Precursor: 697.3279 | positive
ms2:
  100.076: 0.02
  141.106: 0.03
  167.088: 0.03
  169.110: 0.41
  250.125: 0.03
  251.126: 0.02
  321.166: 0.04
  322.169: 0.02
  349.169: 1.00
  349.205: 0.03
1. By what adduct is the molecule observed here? [2M+H]+
2. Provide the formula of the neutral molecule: C17H21FN4O3
3. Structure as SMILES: COc1ccc(CCC(=O)N2CCC(O)(Cn3ccnn3)C2)cc1F
4. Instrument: Bruker timsTOF Pro 2
5. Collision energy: 40 eV
6. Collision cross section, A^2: 239.4
